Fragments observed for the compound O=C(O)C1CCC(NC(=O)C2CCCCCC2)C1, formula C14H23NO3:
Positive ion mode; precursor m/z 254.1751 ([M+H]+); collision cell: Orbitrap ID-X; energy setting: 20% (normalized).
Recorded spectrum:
INTENSE:
97.1008; 112.0753; 130.0859; 254.1749
MODERATE:
125.0958
FAINT:
55.0540; 208.1695
